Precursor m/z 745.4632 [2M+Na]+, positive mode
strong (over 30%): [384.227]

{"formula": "C20H31N3O3", "fragments": "384.227 C20H31N3NaO3+", "rdbe": "7", "instrument": "Bruker timsTOF Pro 2", "collision_energy": "20/40/60 eV combined", "ccs": "272.6"}
